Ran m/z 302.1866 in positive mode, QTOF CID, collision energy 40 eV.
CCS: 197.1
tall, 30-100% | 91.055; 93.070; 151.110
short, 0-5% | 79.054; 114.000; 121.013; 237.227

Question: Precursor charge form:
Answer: [M+H]+
Question: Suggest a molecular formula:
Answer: C17H23N3O2
Question: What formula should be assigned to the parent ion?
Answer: C17H24N3O2+
Question: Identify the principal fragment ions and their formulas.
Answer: 93.070 C7H9+, 91.055 C7H7+, 79.054 C6H7+
Question: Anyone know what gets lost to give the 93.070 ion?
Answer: C10H15N3O2
Question: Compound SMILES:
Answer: Cc1c(C2OCCC2NCc2ccc(CO)cc2)cnn1C
Question: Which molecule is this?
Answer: [4-({[(2R,3S)-2-(1,5-dimethyl-1H-pyrazol-4-yl)oxolan-3-yl]amino}methyl)phenyl]methanol
